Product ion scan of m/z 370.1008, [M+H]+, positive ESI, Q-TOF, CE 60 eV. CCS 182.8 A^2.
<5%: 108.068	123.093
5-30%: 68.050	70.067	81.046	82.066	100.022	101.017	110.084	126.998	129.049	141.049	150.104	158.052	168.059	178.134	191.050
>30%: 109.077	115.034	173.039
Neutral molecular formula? C14H19N5O3S2
What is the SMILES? CCn1cc(S(=O)(=O)N2CCCC2C(=O)Nc2nccs2)nc1C
Which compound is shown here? 1-[(1-ethyl-2-methyl-1H-imidazol-4-yl)sulfonyl]-N-(1,3-thiazol-2-yl)pyrrolidine-2-carboxamide
